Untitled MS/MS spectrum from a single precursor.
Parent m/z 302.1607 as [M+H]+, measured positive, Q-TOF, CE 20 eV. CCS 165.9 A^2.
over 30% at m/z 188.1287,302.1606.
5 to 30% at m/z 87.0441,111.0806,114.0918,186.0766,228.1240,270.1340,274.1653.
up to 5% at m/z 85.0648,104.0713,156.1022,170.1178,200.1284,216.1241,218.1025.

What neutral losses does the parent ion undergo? CH4O (methanol) to 270.1340
Anyone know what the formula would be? C14H23NO6
Translate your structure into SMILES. COC(=O)CCN(CC1CCCO1)C(=O)C1COCCO1
